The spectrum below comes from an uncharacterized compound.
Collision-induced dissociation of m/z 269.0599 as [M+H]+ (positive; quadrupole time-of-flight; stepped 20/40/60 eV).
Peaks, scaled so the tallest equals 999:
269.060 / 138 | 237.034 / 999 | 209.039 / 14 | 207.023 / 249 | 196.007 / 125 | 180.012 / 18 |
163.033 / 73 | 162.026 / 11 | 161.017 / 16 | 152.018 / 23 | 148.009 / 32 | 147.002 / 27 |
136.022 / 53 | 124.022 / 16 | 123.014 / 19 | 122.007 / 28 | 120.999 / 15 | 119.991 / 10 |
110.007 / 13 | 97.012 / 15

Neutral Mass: 268.0518
Neutral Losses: CH4O (methanol) to 237.034
Formula: C11H12N2O4S
Rdbe: 7
Smiles: c1(C(=O)O)sc2nc(COC)nc(OC)c2c1C
